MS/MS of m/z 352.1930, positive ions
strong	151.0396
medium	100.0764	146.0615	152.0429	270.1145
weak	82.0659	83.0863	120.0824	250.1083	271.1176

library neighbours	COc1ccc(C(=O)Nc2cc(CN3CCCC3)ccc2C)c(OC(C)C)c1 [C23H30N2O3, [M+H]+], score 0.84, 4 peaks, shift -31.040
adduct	[M+H]+
candidate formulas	C13H30N5O2PS (-0.2 ppm), C19H26FNO4 (+3.2 ppm), C16H31Cl2N3O (+3.7 ppm); 33 CHNOPSFCl formulas within 10 ppm
formula	C19H26FNO4
fragments	270.1145 C13H17FNO4+; 146.0615 C6H9FNO2+; 120.0824 C5H11FNO+; 100.0764 C5H10NO+
rdbe	7
groups	amide, alcohol, methoxy, benzene ring, pyrrolidine
smiles	COc1ccc(C(=O)N2CCC(F)(CO)C2)c(OC2CCCCC2)c1
instrument	Bruker timsTOF Pro 2
collision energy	40 eV
ccs	187.8
